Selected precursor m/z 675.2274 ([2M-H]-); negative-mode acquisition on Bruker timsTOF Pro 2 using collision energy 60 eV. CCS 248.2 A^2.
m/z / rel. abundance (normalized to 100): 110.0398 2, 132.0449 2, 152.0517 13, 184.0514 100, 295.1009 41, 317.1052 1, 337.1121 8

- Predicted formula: C18H15FN4O2
- Which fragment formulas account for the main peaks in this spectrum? 184.0514 C10H6N3O-, 152.0517 C8H7FNO-
- Annotated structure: CC(=O)Nc1ccc(F)c(C(=O)Nc2cccc(-c3ncc[nH]3)c2)c1
